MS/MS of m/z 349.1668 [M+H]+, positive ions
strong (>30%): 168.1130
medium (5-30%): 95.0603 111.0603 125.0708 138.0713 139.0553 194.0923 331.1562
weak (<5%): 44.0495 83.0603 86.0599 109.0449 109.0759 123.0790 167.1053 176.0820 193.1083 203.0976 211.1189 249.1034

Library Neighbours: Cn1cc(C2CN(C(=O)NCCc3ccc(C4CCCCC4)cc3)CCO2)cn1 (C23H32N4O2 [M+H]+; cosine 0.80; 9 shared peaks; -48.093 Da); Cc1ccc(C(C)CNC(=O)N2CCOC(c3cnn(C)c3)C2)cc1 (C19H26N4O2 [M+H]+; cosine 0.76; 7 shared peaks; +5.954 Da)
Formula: C17H21FN4O3
Fragments: 194.0923 C9H12N3O2+, 168.1130 C8H14N3O+, 139.0553 C8H8FO+, 125.0708 C6H9N2O+, 95.0603 C5H7N2+
Groups: alcohol; urea; benzene ring; morpholine; pyrazole; aryl fluoride
Smiles: n1(C)cc(C2CN(C(=O)NCc3ccc(CO)c(F)c3)CCO2)cn1
Instrument: Orbitrap ID-X
Collision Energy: NCE 30%
